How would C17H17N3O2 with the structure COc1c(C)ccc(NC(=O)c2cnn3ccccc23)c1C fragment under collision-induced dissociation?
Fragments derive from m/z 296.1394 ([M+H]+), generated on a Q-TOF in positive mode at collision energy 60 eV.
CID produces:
(78.0347,3); (90.0347,47); (92.0502,3); (117.0455,51) (C7H5N2+); (145.0405,100) (C8H5N2O+)
